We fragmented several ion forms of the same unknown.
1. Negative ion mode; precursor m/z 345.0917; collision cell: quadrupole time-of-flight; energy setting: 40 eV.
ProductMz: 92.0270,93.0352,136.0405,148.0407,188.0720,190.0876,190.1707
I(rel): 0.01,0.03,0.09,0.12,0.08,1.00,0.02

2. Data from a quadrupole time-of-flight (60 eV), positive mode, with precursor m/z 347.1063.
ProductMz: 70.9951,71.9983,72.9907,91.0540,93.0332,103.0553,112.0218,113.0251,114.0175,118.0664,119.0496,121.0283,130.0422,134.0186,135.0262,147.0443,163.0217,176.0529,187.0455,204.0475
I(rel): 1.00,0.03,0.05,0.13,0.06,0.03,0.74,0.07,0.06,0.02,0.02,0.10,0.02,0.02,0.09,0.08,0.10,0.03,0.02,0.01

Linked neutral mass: 346.0990 from 345.0917 as [M-H]-, 346.0990 from 347.1063 as [M+H]+
So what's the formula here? C17H18N2O4S. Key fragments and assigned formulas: from the [M-H]- precursor, 190.0876 C11H12NO2-, 188.0720 C11H10NO2-, 148.0407 C8H6NO2-, 136.0405 C7H6NO2-. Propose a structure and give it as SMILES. Cc1nc(COc2cccc(C(=O)N3CCC(C(=O)O)C3)c2)cs1.
